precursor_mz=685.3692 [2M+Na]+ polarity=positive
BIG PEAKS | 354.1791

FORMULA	C18H25N3O3
FRAGMENTS	354.1791 C18H25N3NaO3+
INSTRUMENT	Bruker timsTOF Pro 2
COLLISION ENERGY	40 eV
CCS	256.0
